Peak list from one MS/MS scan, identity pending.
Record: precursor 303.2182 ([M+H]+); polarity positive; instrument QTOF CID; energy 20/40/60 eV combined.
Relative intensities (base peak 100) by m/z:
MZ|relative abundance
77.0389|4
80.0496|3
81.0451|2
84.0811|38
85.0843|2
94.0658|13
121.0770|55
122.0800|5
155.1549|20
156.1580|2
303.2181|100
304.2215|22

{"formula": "C17H26N4O", "name": "6-{3-[(pyrrolidin-1-yl)methyl]pyrrolidine-1-carbonyl}-4,5,6,7-tetrahydro-1H-indazole", "smiles": "c1n[nH]c2c1CCC(C(=O)N1CCC(CN3CCCC3)C1)C2"}
